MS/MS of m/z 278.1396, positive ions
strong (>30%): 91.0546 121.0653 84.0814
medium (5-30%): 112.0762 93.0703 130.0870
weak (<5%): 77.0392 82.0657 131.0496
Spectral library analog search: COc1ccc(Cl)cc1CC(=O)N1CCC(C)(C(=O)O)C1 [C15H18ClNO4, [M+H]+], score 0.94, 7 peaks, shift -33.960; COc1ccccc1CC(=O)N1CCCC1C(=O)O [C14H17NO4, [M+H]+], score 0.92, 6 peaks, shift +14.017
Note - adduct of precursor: [M+H]+
Identify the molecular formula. C15H19NO4
IHD? 7
Which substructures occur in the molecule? carboxylic acid; amide; methoxy; benzene ring; pyrrolidine
Annotation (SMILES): N1(C(=O)Cc2ccccc2OC)CCC(C)(C(=O)O)C1
Compound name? 1-[2-(2-methoxyphenyl)acetyl]-3-methylpyrrolidine-3-carboxylic acid
Which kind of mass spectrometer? Bruker timsTOF Pro 2
Collision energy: 40 eV
Collision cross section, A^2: 161.3
